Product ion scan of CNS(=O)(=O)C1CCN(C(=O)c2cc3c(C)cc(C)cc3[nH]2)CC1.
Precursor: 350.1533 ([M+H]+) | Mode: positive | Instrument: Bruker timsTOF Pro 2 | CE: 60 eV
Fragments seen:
(84.081 0.03) (91.054 0.04) (115.055 0.05) (117.070 1.00) (144.081 0.31) (172.076 0.18)
